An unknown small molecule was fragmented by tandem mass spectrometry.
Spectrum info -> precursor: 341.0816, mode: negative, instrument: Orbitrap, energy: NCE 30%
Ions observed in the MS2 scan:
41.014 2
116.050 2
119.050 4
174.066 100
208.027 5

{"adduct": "[M-H]-", "formula": "C17H15ClN4O2", "smiles": "O=C(NCc1ccc(Cl)cc1)Nc1nnc(Cc2ccccc2)o1"}
